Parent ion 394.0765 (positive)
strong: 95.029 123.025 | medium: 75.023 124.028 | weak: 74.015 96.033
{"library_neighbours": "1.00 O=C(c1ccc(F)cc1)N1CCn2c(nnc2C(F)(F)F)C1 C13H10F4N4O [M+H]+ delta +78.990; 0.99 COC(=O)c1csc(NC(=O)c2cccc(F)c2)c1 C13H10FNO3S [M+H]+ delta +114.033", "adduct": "[M+H]+", "formula": "C21H13ClFN3O2", "precursor_ion": "C21H14ClFN3O2+", "fragments": "123.025 C7H4FO+; 95.029 C6H4F+; 75.023 C6H3+", "smiles": "O=C(Nc1cc(Cl)ccc1-c1nc2ccccc2[nH]c1=O)c1ccc(F)cc1", "instrument": "Bruker timsTOF Pro 2", "collision_energy": "60 eV", "ccs": "188.0"}
